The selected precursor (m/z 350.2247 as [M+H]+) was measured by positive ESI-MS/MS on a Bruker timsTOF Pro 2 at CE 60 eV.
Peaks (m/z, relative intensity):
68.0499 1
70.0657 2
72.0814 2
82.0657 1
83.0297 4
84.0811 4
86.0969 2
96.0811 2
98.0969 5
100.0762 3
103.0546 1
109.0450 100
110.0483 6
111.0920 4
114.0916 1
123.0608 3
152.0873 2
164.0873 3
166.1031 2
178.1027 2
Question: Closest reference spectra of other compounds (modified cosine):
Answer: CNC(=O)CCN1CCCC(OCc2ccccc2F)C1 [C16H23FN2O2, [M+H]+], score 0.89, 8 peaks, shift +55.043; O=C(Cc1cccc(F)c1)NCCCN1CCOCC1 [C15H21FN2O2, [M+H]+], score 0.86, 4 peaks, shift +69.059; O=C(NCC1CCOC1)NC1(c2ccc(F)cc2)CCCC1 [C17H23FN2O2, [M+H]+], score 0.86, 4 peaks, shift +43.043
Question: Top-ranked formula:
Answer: C19H28FN3O2
Question: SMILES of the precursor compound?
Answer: CC(C(=O)N1CCOCC1)N1CCCN(Cc2ccccc2F)CC1
